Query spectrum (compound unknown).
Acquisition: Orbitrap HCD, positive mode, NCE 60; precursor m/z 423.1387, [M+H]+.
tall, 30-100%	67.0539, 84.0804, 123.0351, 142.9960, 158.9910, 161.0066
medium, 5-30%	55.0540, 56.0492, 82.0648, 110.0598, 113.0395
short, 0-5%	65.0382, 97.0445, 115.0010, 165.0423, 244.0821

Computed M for [M+H]+: 423.1387 - 1.0073 = 422.1314
111 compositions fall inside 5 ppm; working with C20H23FN2O5S (+0.6 ppm; RDBE 10).
Sub-formulas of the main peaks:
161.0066 C6H6FO2S+, loss of C14H18N2O3
158.9910 C6H4FO2S+, loss of C14H20N2O3
142.9960 C6H4FOS+, loss of C14H20N2O4
110.0598 C6H8NO+, loss of C14H16FNO4S
84.0804 C5H10N+, loss of C15H14FNO5S; tetrahydropyridinium (piperidine type)
82.0648 C5H8N+, loss of C15H16FNO5S
67.0539 C5H7+, loss of C15H17FN2O5S
56.0492 C3H6N+, loss of C17H18FNO5S
55.0540 C4H7+, loss of C16H17FN2O5S
Annotation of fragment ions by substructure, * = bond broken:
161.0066 *S(=O)(=O)c1ccc(F)cc1
158.9910 *S(=O)(=O)c1ccc(F)cc1
110.0598 *C(=O)N1CCC(*)CC1
84.0804 *C1CCN(*)CC1
This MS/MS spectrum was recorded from COc1cccc(NC(=O)N2CCC(S(=O)(=O)c3ccc(F)cc3)CC2)c1OC, which has the formula C20H23FN2O5S.
